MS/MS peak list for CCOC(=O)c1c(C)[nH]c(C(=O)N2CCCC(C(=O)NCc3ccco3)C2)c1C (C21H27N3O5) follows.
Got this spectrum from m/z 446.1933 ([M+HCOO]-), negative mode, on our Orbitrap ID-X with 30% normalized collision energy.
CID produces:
166.0865 (9), 209.0922 (19, C10H13N2O3-), 400.1869 (100, C21H26N3O5-)
